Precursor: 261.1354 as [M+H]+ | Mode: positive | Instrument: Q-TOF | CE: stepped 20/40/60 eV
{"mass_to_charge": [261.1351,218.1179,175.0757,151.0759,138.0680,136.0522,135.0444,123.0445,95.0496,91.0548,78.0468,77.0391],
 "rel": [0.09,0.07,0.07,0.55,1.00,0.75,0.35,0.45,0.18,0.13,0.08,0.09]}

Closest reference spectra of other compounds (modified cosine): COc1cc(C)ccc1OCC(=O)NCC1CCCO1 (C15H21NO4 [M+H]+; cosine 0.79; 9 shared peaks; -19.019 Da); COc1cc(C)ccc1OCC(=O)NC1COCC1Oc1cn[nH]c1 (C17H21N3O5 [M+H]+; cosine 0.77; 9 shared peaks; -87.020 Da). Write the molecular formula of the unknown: C13H16N4O2. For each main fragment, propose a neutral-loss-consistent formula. 151.0759 C9H11O2+, 135.0444 C8H7O2+, 123.0445 C7H7O2+, 95.0496 C6H7O+, 91.0548 C7H7+, 78.0468 C6H6+, 77.0391 C6H5+. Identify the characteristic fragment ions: 77.0391 = phenyl. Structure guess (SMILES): COc1cc(C)ccc1OCc1nnnn1C1CC1.
